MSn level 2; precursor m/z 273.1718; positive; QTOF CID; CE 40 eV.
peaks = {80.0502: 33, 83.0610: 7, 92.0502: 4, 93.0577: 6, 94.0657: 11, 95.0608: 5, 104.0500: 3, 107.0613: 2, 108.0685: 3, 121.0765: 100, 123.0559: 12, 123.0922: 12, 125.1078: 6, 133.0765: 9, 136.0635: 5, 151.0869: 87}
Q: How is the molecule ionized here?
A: [M+H]+
Q: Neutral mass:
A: 272.1637
Q: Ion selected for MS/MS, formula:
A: C15H21N4O+
Q: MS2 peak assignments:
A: 151.0869 C8H11N2O+; 133.0765 C8H9N2+; 123.0922 C7H11N2+; 123.0559 C6H7N2O+; 121.0765 C7H9N2+; 94.0657 C6H8N+; 83.0610 C4H7N2+; 80.0502 C5H6N+
Q: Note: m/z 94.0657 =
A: C6H8N+
Q: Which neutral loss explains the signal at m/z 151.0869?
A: C7H10N2
Q: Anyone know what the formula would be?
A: C15H20N4O
Q: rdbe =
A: 8
Q: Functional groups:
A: amide; pyridine; pyrazole
Q: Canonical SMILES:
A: Cc1n[nH]c(C(C)C)c1C(=O)N(C)Cc1ccncc1
